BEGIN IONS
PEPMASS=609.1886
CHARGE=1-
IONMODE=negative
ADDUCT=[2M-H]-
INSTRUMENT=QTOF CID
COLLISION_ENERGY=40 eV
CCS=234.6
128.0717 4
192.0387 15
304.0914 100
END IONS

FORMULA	C12H14F3N3O3
SMILES	O=C(Cn1ccc(C(F)(F)F)n1)NC1CCCC1C(=O)O
